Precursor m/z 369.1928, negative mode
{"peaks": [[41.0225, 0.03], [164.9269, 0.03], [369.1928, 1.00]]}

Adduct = [M-H]-
Neutral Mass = 370.2005
Formula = C20H26N4O3
Instrument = Orbitrap ID-X
Collision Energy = 20% (normalized)
